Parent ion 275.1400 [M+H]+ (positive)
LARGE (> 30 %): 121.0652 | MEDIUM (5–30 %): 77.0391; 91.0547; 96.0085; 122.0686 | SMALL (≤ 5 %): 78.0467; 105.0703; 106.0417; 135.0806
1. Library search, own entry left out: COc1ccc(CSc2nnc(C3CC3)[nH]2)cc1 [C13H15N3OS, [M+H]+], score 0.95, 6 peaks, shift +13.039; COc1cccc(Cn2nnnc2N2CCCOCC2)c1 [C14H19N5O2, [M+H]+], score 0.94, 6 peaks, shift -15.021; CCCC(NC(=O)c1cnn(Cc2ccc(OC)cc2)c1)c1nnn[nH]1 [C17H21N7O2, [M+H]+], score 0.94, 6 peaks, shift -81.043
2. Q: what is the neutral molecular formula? C15H18N2O3
3. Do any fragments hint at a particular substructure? 121.0652 = methoxybenzyl, 91.0547 = benzyl/tropylium, 77.0391 = phenyl
4. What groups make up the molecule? amide; methoxy; benzene ring
5. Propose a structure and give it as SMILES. COc1ccc(CC(C)CNC(=O)c2ccon2)cc1
6. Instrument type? Bruker timsTOF Pro 2
7. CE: 40 eV
